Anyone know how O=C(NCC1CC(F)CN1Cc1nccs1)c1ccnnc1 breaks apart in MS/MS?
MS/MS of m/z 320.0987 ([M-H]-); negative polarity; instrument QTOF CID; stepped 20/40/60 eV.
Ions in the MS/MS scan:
(320.099 270) C14H15FN5OS-
(300.093 1000) C14H14N5OS-
(220.054 98) C10H10N3OS-
(135.044 192) C6H5N3O-
(122.036 73) C5H4N3O-
(79.030 229) C4H3N2-
CCS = 175.1
